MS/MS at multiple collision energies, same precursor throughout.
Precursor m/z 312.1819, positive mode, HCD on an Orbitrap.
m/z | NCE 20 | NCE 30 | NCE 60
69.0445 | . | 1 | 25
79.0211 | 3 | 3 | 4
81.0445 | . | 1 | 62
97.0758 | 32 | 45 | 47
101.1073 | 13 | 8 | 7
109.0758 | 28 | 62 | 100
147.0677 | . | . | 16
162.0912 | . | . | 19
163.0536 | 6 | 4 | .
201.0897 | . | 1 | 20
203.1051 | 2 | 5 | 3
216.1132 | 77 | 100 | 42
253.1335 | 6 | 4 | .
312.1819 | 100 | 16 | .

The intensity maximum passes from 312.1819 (C17H22N5O+) at low energy to 109.0758 (C6H9N2+) at high energy.
adduct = [M+H]+
fragments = 216.1132 C12H14N3O+, 201.0897 C11H11N3O+, 109.0758 C6H9N2+, 97.0758 C5H9N2+, 81.0445 C4H5N2+, 69.0445 C3H5N2+
formula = C17H21N5O
smiles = CCn1ccnc1CNc1ncc(-c2ccc(OC)cc2)n1C
